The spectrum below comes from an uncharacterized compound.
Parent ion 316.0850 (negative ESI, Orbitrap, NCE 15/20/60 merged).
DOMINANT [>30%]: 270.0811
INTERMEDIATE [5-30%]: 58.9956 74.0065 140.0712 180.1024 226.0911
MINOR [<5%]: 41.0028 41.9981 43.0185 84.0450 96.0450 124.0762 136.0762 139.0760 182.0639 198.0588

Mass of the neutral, [M+HCOO]- basis: 316.0850 - 44.9982 = 271.0868 Da
11 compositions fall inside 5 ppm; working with C12H17NO4S (-3.8 ppm; RDBE 5).
The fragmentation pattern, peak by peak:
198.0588 C9H12NO2S-, loss of C4H6O4
180.1024 C10H14NO2-, loss of C3H4O4S
140.0712 C7H10NO2-, loss of C6H8O4S
74.0065 C2H4NS-, loss of C11H14O6
58.9956 C2H3S-, loss of C11H15NO6
Here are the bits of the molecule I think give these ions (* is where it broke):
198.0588 *SCC(*)NC(=O)C1CC2CCC1O2
180.1024 *CC(C*)NC(=O)C1CC2CCC1O2
140.0712 *NC(=O)C1CC2CCC1O2
The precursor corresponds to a C12H17NO4S species with structure O=C(O)C1CC(NC(=O)C2CC3CCC2O3)CS1.
